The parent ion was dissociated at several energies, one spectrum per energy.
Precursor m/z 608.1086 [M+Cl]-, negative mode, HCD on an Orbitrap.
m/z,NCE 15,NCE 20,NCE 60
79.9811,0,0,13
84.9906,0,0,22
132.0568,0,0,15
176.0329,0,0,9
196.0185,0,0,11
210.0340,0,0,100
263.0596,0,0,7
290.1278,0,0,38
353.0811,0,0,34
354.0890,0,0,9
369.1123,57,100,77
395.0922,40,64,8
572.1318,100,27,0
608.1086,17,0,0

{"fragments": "572.1318 C25H21F3N7O4S-; 132.0568 C7H6N3-; 84.9906 CF3O-; 79.9811 H2NO2S-", "formula": "C25H22F3N7O4S", "smiles": "CN(c1ccc(NC(=O)Nc2ccc(OC(F)(F)F)cc2)cc1)c1ccnc(Nc2cccc(S(N)(=O)=O)c2)n1"}
